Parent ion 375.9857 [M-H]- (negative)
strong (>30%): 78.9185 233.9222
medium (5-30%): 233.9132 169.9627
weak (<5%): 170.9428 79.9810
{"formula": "C13H16BrNO5S", "diagnostic_ions": "78.9185 = bromide", "smiles": "O=C(O)C1(CNS(=O)(=O)c2ccc(Br)cc2)CCOCC1", "instrument": "Bruker timsTOF Pro 2", "collision_energy": "60 eV", "ccs": "173.7"}
